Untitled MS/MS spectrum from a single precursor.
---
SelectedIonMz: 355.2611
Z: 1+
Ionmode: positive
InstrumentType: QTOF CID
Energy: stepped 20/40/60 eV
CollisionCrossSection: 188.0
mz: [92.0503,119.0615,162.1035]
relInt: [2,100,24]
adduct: [M+H]+
formula: C20H30N6
groups: tertiary amine, nitrile, piperidine, pyrazole
smiles: CCN1CCCC(CN(C)Cc2cc(C#N)n(C)c2)C1c1cnn(C)c1
